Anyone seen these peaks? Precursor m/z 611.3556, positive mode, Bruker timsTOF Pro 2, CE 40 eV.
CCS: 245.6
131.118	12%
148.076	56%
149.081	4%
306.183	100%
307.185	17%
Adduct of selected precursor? [2M+H]+. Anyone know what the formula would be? C16H23N3O3. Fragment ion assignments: 306.183 C16H24N3O3+; 148.076 C9H10NO+; 131.118 C6H15N2O+. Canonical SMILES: NCC1(O)CCN(C(=O)C2NCCOc3ccccc32)CC1.
